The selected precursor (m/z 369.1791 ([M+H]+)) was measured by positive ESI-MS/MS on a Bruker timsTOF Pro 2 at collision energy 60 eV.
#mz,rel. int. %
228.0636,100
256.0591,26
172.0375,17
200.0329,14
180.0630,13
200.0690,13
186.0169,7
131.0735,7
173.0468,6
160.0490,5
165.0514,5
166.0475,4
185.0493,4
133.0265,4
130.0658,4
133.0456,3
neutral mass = 368.1712
candidate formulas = C14H21FN8O3 (-0.7 ppm), C19H23F3N2O2 (+1.8 ppm), C22H20N6 (-8.5 ppm); 71 CHNOPSFCl formulas within 10 ppm
formula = C19H23F3N2O2
fragments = 256.0591 C12H9F3NO2+, 228.0636 C11H9F3NO+, 200.0690 C10H9F3N+, 200.0329 C9H5F3NO+, 172.0375 C8H5F3N+
groups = amide, lactam, benzene ring, trifluoromethyl
smiles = c1c(C(=O)N2CCCCC(C)C2)cc(N2CCCC2=O)cc1C(F)(F)F
name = 1-[3-(3-methylazepane-1-carbonyl)-5-(trifluoromethyl)phenyl]pyrrolidin-2-one
